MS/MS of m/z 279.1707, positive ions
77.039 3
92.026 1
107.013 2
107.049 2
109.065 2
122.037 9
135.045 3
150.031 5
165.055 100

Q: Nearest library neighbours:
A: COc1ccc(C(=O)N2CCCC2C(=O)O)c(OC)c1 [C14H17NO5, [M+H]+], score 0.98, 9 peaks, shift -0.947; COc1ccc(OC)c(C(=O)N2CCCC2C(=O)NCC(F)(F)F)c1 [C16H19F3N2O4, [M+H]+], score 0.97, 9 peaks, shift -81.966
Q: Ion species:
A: [M+H]+
Q: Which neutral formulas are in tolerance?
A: C15H22N2O3 (+1.4 ppm), C13H24F2N2S (+2.1 ppm), C10H23ClN6O (+4.4 ppm), C13H27O4P (-4.6 ppm); 12 CHNOPSFCl formulas within 10 ppm
Q: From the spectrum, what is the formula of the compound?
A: C15H22N2O3
Q: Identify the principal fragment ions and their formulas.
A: 165.055 C9H9O3+, 150.031 C8H6O3+, 122.037 C7H6O2+
Q: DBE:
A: 6
Q: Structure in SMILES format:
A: COc1ccc(C(=O)NC2CCNCC2C)c(OC)c1
Q: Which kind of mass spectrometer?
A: Bruker timsTOF Pro 2
Q: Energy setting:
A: 40 eV
Q: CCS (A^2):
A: 169.0
